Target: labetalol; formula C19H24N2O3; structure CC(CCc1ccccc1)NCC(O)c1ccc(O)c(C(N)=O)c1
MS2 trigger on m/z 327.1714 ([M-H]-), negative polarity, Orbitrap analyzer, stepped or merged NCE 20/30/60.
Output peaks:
41.998(17)  131.037(9)  157.040(12)  175.051(12)  176.058(13)  291.149(12)  309.159(78)  327.170(100)
